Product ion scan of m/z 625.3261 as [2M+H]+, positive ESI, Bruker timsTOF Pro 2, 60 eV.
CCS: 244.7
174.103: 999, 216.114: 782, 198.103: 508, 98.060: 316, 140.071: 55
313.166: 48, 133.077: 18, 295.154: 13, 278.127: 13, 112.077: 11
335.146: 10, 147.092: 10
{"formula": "C17H20N4O2", "fragments": "313.166 C17H21N4O2+; 216.114 C12H14N3O+; 198.103 C12H12N3+; 174.103 C10H12N3+; 140.071 C7H10NO2+; 98.060 C5H8NO+", "smiles": "C(C(=O)Nc1ccn(-c2ccc(C)cc2)n1)C1CCCC(=O)N1"}
